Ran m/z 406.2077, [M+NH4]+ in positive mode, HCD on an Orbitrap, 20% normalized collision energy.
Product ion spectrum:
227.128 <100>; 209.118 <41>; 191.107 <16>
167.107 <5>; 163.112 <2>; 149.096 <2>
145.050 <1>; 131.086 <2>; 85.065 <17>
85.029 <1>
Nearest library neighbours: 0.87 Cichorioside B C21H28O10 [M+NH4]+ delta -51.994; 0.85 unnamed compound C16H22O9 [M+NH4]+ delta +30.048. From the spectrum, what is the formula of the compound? C18H28O9. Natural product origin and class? Fatty acids > Fatty acyl glycosides > Fatty acyl glycosides of mono- and disaccharides. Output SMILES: O=C(O)CC1CCC(=O)C1CC=CCCOC1OC(CO)C(O)C(O)C1O. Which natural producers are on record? Solanum tuberosum, Origanum vulgare, Origanum dictamnus, Breynia vitis-idaea, among others.
